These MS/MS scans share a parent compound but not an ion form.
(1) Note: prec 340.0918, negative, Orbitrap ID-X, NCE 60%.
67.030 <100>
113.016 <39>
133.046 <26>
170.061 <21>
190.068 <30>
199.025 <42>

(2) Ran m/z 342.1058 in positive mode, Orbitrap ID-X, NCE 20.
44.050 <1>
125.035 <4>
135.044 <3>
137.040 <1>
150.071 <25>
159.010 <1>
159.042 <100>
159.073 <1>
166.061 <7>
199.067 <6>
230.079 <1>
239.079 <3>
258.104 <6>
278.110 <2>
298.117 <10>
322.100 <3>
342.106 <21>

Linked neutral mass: 341.0991 from 340.0918 as [M-H]-; 341.0985 from 342.1058 as [M+H]+
formula	C15H14F3N3O3
fragments	from the [M+H]+ precursor, 298.117 C14H15F3N3O+, 258.104 C14H13FN3O+, 166.061 C7H8N3O2+, 159.042 C8H6F3+, 150.071 C9H9FN+
smiles	CN(Cc1ccccc1C(F)(F)F)C(=O)Cn1cc(C(=O)O)cn1
